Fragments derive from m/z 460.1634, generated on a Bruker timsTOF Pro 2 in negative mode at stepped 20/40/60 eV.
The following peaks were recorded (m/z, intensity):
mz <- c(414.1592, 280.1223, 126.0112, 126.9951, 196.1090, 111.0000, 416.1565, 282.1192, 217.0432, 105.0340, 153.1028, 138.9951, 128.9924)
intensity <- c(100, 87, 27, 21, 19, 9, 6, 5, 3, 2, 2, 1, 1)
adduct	[M+HCOO]-
formula	C22H26ClN3O3
name	2-(4-chlorophenoxy)-N-{1-[(methylcarbamoyl)methyl]piperidin-4-yl}-2-phenylacetamide
smiles	CNC(=O)CN1CCC(NC(=O)C(Oc2ccc(Cl)cc2)c2ccccc2)CC1
